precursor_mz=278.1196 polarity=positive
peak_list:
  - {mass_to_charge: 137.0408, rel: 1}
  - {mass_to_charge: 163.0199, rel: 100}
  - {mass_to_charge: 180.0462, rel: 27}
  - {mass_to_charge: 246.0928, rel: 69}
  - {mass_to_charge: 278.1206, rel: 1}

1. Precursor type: [M+H]+
2. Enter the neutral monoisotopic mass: 277.1114
3. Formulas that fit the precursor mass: C10H20ClN5S (-1.7 ppm), C6H18F2N5O3P (+2.9 ppm), C15H16FNO3 (+3.3 ppm), C8H13F2N7O2 (+8.8 ppm); 22 CHNOPSFCl formulas within 10 ppm
4. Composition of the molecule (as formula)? C15H16FNO3
5. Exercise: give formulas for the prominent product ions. 246.0928 C14H13FNO2+, 180.0462 C9H7FNO2+, 163.0199 C9H4FO2+
6. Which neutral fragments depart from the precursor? CH4O (methanol) to 246.0928
7. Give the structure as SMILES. COC1(CNC(=O)c2cc3cc(F)ccc3o2)CCC1
8. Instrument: Bruker timsTOF Pro 2
9. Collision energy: 20 eV
10. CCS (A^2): 163.4
